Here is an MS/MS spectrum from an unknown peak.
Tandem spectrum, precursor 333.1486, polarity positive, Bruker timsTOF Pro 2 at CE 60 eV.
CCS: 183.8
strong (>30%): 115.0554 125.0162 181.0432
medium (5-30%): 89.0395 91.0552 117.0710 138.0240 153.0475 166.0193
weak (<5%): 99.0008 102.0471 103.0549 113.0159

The [M+H]+ assignment implies a neutral mass of 333.1486 - 1.0073 = 332.1413 Da.
58 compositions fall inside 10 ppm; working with C17H21ClN4O (+2.8 ppm; RDBE 9).
Candidate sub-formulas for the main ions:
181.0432 C10H10ClO+, loss of C7H12N4
153.0475 C9H10Cl+, loss of C8H12N4O
138.0240 C8H7Cl+, loss of C9H15N4O
125.0162 C7H6Cl+, loss of C10H16N4O; chlorobenzyl
117.0710 C9H9+, loss of C8H13ClN4O
115.0554 C9H7+, loss of C8H15ClN4O
103.0549 C8H7+, loss of C9H15ClN4O
102.0471 C8H6+, loss of C9H16ClN4O
91.0552 C7H7+, loss of C10H15ClN4O; benzyl/tropylium
Bond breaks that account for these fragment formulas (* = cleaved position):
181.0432 *C(=O)c1ccc(C(C)C)c(Cl)c1
153.0475 *c1ccc(C(C)C)c(Cl)c1
117.0710 *c1ccc(C(C)C)c(*)c1
115.0554 *c1ccc(C(C)C)c(*)c1
Output: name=1-[3-chloro-4-(propan-2-yl)benzoyl]-3-(4H-1,2,4-triazol-3-yl)piperidine; formula=C17H21ClN4O; smiles=CC(C)c1ccc(C(=O)N2CCCC(c3nnc[nH]3)C2)cc1Cl
